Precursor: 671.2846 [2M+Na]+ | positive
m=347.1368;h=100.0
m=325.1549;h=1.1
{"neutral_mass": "324.1474", "formula": "C19H20N2O3", "fragments": "347.1368 C19H20N2NaO3+", "instrument": "Bruker timsTOF Pro 2", "collision_energy": "stepped 20/40/60 eV", "ccs": "263.9"}
